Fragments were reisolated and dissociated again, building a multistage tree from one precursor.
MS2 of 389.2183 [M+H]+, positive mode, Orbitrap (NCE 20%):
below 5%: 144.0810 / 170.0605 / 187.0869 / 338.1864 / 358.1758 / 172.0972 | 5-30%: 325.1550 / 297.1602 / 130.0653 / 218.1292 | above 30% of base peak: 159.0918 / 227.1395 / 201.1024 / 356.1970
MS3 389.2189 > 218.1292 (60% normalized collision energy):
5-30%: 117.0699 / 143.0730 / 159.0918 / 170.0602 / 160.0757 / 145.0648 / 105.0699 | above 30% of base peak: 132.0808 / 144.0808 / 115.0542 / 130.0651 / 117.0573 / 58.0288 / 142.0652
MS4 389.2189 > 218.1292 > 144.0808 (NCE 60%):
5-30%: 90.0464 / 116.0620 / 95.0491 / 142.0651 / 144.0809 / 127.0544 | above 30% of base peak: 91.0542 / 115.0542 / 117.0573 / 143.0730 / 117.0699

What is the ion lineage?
C20H29N4O4+ -(C8H13NO3)-> C12H16N3O+ -(C2H6N2O)-> C10H10N+
Formula: C20H28N4O4
Smiles: CNC(=O)C(Cc1c[nH]c2ccccc12)NC(=O)C(CC(=O)NO)CC(C)C
Name: Ilomastat
